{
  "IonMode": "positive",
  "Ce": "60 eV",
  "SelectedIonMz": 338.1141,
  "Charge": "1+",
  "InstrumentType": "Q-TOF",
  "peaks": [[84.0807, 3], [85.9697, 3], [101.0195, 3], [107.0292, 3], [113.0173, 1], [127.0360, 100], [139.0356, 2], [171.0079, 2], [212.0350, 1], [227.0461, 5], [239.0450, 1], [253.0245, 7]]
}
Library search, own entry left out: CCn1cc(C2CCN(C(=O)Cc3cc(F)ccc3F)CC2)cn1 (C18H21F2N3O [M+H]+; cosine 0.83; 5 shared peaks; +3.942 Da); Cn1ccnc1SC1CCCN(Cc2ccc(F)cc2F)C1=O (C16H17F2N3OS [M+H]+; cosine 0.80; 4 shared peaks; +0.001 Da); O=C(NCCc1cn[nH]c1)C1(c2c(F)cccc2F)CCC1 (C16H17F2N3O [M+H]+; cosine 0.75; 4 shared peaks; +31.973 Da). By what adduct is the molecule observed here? [M+H]+. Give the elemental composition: C16H17F2N3OS. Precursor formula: C16H18F2N3OS+. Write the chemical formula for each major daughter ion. 253.0245 C11H7F2N2OS+, 227.0461 C10H9F2N2S+, 127.0360 C7H5F2+. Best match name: 3-(cyclopropylmethyl)-1-{5-[(2,6-difluorophenyl)methyl]-1,3-thiazol-2-yl}-3-methylurea. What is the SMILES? CN(CC1CC1)C(=O)Nc1ncc(Cc2c(F)cccc2F)s1.
